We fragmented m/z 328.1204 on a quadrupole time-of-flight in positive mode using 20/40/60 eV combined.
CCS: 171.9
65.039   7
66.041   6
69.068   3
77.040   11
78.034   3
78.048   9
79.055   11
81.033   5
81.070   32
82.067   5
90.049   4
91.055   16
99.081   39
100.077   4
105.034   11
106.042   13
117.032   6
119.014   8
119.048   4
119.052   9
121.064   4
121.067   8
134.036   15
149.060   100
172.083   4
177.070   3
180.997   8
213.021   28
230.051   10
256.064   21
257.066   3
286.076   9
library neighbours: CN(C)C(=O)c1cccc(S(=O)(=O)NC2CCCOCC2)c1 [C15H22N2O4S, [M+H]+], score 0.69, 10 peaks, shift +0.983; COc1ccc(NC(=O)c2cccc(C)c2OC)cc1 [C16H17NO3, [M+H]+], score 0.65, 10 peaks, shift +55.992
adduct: [M+H]+
neutral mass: 327.1140
candidate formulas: C9H22N5O4PS (+0.3 ppm), C15H21NO5S (-2.8 ppm), C13H15F2N5O3 (-3.6 ppm); 44 CHNOPSFCl formulas within 10 ppm
formula: C15H21NO5S
diagnostic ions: 105.034 = benzoyl, 77.040 = phenyl
smiles: COC(=O)c1cccc(S(=O)(=O)NC2CCOC(C)C2)c1C
